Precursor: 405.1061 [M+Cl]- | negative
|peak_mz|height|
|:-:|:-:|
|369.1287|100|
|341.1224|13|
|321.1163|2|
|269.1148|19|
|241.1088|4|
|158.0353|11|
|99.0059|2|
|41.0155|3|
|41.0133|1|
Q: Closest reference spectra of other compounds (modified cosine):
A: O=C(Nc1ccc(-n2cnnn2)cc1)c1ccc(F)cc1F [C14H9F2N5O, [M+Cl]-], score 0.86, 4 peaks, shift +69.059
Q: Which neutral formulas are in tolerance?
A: C11H23ClN6O6 (-0.2 ppm), C15H17F3N6O2 (+0.5 ppm), C25H19FO2 (-0.6 ppm), C10H18ClF3N10 (+2.8 ppm); 50 CHNOPSFCl formulas within 5 ppm
Q: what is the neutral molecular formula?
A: C15H17F3N6O2
Q: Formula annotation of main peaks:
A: 369.1287 C15H16F3N6O2-, 269.1148 C13H13N6O-
Q: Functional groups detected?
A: urea; benzene ring; piperidine; trifluoromethyl
Q: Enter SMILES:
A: O=C(Nc1ccc(-n2cnnn2)cc1)N1CCCC(OCC(F)(F)F)C1
Q: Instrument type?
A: Orbitrap ID-X
Q: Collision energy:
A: NCE 20
